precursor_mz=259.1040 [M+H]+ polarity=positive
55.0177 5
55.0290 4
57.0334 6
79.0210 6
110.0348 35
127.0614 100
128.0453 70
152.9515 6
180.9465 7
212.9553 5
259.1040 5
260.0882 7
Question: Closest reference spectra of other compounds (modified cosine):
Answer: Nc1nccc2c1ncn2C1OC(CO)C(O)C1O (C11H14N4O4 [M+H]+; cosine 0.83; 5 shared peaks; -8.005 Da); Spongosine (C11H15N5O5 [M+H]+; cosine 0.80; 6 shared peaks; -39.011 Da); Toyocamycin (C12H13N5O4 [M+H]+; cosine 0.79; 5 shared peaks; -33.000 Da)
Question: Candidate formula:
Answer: C9H14N4O5
Question: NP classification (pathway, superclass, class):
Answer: Carbohydrates; Nucleosides
Question: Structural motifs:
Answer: amide; alcohol; imidazole
Question: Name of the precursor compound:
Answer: Acadesine
Question: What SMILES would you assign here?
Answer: NC(=O)c1ncn(C2OC(CO)C(O)C2O)c1N
Question: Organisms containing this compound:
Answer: Neurospora crassa
Question: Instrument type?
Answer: Orbitrap ID-X
Question: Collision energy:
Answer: NCE 15/20/60 merged
